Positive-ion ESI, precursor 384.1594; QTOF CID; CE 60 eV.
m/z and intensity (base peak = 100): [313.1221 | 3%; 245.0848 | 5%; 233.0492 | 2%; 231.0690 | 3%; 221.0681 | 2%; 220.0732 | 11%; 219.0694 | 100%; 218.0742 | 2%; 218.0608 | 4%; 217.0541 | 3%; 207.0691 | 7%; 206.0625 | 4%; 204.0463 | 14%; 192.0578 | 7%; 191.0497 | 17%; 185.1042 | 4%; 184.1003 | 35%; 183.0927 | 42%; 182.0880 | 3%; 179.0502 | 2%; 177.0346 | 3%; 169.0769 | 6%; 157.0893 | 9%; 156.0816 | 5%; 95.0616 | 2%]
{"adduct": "[M+H]+", "formula": "C20H22ClN5O", "smiles": "Cc1cc(N2CC(C(N)=O)C(c3cnn(C)c3)C2)c2cc(Cl)cc(C)c2n1"}
